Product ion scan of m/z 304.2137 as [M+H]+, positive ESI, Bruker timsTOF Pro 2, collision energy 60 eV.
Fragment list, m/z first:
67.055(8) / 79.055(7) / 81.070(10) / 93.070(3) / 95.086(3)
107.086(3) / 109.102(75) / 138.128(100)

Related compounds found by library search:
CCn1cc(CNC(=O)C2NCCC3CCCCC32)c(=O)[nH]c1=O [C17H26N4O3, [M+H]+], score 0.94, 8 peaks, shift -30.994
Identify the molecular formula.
C16H25N5O
Assign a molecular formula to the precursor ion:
C16H26N5O+
Annotated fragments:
138.128 C9H16N+; 109.102 C8H13+; 107.086 C8H11+; 95.086 C7H11+; 93.070 C7H9+; 81.070 C6H9+; 79.055 C6H7+; 67.055 C5H7+
RDB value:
7
Best-matching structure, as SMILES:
O=C(C1NCCC2CCCCC21)N1CCCn2nncc2C1
